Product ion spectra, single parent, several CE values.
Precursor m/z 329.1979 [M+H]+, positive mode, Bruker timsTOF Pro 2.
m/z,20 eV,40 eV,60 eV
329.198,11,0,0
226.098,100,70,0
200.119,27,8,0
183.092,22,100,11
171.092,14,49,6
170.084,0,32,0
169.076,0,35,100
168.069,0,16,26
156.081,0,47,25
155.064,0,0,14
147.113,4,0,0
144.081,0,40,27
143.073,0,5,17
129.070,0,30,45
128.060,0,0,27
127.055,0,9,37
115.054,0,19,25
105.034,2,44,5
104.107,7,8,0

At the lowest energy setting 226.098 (C13H12N3O+) is the base peak; at the highest, 169.076 (C11H9N2+) is.
FRAGMENTS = 226.098 C13H12N3O+, 200.119 C12H14N3+, 183.092 C12H11N2+, 171.092 C11H11N2+, 170.084 C11H10N2+, 169.076 C11H9N2+, 168.069 C11H8N2+, 156.081 C11H10N+
FORMULA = C18H24N4O2
SMILES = CCC(COC)NC(=O)N1CCc2[nH]cnc2C1c1ccccc1
